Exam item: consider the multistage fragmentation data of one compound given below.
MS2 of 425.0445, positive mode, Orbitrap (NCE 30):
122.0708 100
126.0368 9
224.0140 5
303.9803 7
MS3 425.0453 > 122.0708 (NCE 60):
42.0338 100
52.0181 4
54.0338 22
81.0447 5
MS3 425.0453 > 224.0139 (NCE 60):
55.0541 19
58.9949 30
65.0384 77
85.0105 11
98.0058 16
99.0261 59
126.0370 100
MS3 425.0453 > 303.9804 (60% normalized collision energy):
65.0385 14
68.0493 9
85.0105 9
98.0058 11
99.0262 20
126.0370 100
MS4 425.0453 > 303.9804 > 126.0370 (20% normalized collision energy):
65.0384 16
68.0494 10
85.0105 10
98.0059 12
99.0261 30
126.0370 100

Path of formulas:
C12H19N4O7P2S+ -(C6H11NO7P2S)-> C6H8N3+
C12H19N4O7P2S+ -(C6H7N3)-> C6H12NO7P2S+ -(H4O7P2)-> C6H8NS+
By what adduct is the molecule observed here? [M]+. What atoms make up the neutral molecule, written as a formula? C12H19N4O7P2S+. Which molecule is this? thiamine diphosphate. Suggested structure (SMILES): Cc1ncc(C[n+]2csc(CCOP(=O)(O)OP(=O)(O)O)c2C)c(N)n1.
